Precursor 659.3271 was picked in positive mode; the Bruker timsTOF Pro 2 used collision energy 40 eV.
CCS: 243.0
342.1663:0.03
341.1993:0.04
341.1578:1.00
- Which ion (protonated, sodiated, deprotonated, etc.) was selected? [2M+Na]+
- Best-fit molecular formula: C16H22N4O3
- Which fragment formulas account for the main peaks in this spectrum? 341.1578 C16H22N4NaO3+
